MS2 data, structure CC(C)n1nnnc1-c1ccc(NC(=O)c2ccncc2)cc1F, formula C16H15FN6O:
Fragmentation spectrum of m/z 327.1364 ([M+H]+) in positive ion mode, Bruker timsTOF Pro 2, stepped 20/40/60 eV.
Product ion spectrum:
#m/z (Th), Abund
257.0841, 100
79.0417, 57
285.0903, 30
106.0290, 21
242.0729, 20
78.0339, 17
151.0547, 11
327.1366, 9
96.0447, 5
229.0884, 5
138.0355, 3
